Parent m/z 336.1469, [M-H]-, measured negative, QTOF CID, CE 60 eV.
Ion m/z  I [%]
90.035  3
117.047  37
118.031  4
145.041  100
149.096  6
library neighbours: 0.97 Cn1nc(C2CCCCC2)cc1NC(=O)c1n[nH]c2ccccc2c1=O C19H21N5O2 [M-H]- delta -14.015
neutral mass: 337.1539
formula: C18H19N5O2
fragments: 145.041 C8H5N2O-; 117.047 C7H5N2-; 90.035 C6H4N-
smiles: Cn1nc(C2CCCC2)cc1NC(=O)c1n[nH]c2ccccc2c1=O
